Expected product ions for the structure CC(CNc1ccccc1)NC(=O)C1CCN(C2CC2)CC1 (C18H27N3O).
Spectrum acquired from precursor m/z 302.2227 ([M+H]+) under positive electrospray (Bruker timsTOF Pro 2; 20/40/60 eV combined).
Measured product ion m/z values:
s [over 30%] at m/z 302.223 / 152.108.
m [5 to 30%] at m/z 209.165 / 151.124 / 134.097 / 126.092 / 124.113 / 119.073 / 118.066 / 96.081 / 94.066 / 82.066.
